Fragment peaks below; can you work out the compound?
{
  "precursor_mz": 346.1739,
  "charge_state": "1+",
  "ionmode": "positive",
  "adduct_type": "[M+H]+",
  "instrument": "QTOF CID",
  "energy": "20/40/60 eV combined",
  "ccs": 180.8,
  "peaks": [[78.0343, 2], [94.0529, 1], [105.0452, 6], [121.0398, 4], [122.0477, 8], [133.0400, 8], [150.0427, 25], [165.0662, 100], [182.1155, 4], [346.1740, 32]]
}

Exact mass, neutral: 345.1664. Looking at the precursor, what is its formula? C16H23F3N3O2+. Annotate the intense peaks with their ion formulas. 165.0662 C8H9N2O2+, 150.0427 C7H6N2O2+, 122.0477 C6H6N2O+. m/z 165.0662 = C8H9N2O2+. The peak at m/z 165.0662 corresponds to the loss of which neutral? C8H14F3N. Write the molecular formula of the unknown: C16H22F3N3O2. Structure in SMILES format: COc1ccc(NC(=O)N2CCC(C(F)(F)F)C(C)(C)C2)c(C)n1.
